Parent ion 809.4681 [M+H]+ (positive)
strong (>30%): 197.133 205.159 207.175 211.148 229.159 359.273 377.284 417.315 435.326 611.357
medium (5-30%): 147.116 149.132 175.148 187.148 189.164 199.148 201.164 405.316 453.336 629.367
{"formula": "C43H68O14", "rdbe": "10", "np_class": "Terpenoids / Triterpenoids", "groups": "carboxylic acid, ester, alcohol, glycoside", "name": "Gymnemic acid II", "smiles": "CCC(C)C(=O)OC1C(O)C2(COC(C)=O)C(O)CC3(C)C(=CCC4C5(C)CCC(OC6OC(C(=O)O)C(O)C(O)C6O)C(C)(CO)C5CCC43C)C2CC1(C)C", "main_genus": "Gymnema", "instrument": "Orbitrap ID-X", "collision_energy": "20% (normalized)"}
